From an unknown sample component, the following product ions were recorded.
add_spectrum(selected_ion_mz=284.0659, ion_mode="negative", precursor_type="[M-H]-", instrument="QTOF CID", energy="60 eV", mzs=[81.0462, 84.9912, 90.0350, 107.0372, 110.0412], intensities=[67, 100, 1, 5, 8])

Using [M-H]-, the arithmetic 284.0659 + 1.0073 gives 285.0732 Da for M.
31 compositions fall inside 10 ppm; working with C12H10F3N3O2 (+2.3 ppm; RDBE 8).
Interpretation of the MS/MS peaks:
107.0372 C6H5NO-, loss of C6H4F3N2O
84.9912 CF3O-, loss of C11H9N3O
81.0462 C4H5N2-, loss of C8H4F3NO2
This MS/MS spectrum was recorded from c1(NC(=O)c2c[nH]c(C)n2)ccc(OC(F)(F)F)cc1, which has the formula C12H10F3N3O2.
